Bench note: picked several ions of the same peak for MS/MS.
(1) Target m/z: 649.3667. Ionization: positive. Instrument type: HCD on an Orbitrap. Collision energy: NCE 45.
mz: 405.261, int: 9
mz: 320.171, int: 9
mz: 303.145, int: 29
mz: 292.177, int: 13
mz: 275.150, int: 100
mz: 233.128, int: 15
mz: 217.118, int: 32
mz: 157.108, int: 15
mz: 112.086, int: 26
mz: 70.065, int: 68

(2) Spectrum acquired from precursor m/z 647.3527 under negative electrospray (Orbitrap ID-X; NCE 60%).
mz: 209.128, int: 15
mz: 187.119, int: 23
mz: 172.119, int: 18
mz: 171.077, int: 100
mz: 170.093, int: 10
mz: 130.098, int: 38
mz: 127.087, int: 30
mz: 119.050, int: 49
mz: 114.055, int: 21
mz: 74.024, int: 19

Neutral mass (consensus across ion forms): 648.3594 from 649.3667 as [M+H]+; 648.3600 from 647.3527 as [M-H]-
1. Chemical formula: C30H48N8O8
2. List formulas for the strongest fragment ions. from the [M-H]- precursor, 114.055 C5H8NO2-, 74.024 C2H4NO2-
3. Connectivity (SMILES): CC(C)CC(NC(=O)C(Cc1ccc(O)cc1)NC(=O)C(N)CCCN=C(N)N)C(=O)N1CCCC1C(=O)NC(C(=O)O)C(C)O
4. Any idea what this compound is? proctolin
